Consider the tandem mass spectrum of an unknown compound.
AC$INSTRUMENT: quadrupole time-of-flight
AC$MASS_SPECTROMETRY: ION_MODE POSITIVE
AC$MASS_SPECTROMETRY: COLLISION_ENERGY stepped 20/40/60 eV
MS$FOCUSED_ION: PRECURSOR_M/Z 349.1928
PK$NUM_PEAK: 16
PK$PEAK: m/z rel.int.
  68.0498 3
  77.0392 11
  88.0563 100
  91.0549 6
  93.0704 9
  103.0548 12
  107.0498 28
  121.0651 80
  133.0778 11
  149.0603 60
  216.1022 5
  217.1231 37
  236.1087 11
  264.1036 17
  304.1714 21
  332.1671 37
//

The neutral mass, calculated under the [M+H]+ assumption, is 349.1928 - 1.0073 = 348.1855 Da.
My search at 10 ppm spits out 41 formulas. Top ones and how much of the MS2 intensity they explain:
C12H25FN8OS -0.2 ppm, 100%
C19H25FN2O3 +1.7 ppm, 100%
C14H26ClFN6O +4.2 ppm, 97%
C13H26FN6O2P +4.7 ppm, 97%
Parsimony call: C19H25FN2O3 (+1.7 ppm, RDBE 8) beats C12H25FN8OS, which covers the fragments equally but needs more heteroatom kinds.
Fragment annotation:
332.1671 C19H23FNO3+, loss of ammonia (H3N)
304.1714 C18H23FNO2+, loss of formamide (or NH3 + CO) (CH3NO)
264.1036 C14H15FNO3+, loss of C5H11N
236.1087 C13H15FNO2+, loss of C6H11NO
133.0778 C5H10FN2O+, loss of C14H16O2
121.0651 C8H9O+, loss of C11H17FN2O2
103.0548 C8H7+, loss of C11H19FN2O3
93.0704 C7H9+, loss of C12H17FN2O3
88.0563 C4H7FN+, loss of C15H19NO3
Substructure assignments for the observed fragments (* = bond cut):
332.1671 *C(=O)C1CC(F)CN1C(=O)CCc1cccc(OC2CCCC2)c1
304.1714 *C1CC(F)CN1C(=O)CCc1cccc(OC2CCCC2)c1
264.1036 *Oc1cccc(CCC(=O)N2CC(F)CC2C(*)=O)c1
236.1087 *Oc1cccc(CCC(=O)N2CC(F)CC2*)c1
Pretty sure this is (2S,4R)-1-{3-[3-(cyclopentyloxy)phenyl]propanoyl}-4-fluoropyrrolidine-2-carboxamide, C19H25FN2O3, SMILES C1(F)CC(C(N)=O)N(C(=O)CCc2cccc(OC3CCCC3)c2)C1.
Some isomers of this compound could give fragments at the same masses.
